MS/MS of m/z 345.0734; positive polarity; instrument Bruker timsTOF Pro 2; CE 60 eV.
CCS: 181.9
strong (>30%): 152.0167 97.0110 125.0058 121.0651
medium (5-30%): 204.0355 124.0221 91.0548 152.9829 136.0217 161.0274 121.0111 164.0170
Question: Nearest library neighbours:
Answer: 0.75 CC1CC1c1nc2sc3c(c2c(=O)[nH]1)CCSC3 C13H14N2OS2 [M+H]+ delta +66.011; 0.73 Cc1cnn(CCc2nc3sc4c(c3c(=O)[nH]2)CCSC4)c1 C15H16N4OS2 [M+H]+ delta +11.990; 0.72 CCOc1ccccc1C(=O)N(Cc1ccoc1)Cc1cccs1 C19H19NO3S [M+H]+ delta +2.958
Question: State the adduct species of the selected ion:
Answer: [M+H]+
Question: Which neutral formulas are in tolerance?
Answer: C11H13ClF4N4O2 (-0.6 ppm), C17H16N2O2S2 (+2.3 ppm), C9H19Cl2N6O2P (-6.7 ppm), C14H18Cl2N4S (+9.3 ppm); 120 CHNOPSFCl formulas within 10 ppm
Question: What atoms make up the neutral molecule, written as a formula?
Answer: C17H16N2O2S2
Question: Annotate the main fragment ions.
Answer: 204.0355 C10H8N2OS+, 121.0651 C8H9O+, 91.0548 C7H7+
Question: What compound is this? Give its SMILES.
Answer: c12sc3nc(Cc4cccc(OC)c4)[nH]c(=O)c3c1CCSC2
Question: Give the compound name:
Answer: 5-[(3-methoxyphenyl)methyl]-8,11-dithia-4,6-diazatricyclo[7.4.0.0,2,7]trideca-1(9),2(7),5-trien-3-one
